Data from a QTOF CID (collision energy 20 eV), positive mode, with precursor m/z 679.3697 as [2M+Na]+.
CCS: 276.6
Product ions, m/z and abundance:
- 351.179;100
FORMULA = C18H24N4O2
FRAGMENTS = 351.179 C18H24N4NaO2+
RDBE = 9
